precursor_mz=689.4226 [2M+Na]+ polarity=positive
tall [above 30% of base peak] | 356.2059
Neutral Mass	333.2165
Formula	C17H27N5O2
Fragments	356.2059 C17H27N5NaO2+
Instrument	Bruker timsTOF Pro 2
Collision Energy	60 eV
Ccs	253.2
